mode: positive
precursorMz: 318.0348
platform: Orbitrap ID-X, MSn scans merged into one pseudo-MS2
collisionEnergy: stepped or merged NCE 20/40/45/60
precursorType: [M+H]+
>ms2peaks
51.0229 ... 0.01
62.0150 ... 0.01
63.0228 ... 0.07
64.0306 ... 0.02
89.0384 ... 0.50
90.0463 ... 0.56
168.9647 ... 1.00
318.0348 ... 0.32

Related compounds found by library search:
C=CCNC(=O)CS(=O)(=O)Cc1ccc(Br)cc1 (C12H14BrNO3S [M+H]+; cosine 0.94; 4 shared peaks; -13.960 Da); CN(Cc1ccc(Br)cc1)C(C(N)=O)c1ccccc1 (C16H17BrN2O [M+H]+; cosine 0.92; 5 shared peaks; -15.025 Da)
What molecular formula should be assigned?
C13H12BrN5
Key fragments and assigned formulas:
168.9647 C7H6Br+, 90.0463 C7H6+, 89.0384 C7H5+
How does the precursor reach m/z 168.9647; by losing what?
C6H7N5
Functional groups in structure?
benzene ring; aryl bromide
Canonical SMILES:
Cc1nnc2c(NCc3cccc(Br)c3)nccn12
What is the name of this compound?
N-[(3-bromophenyl)methyl]-3-methyl-[1,2,4]triazolo[4,3-a]pyrazin-8-amine
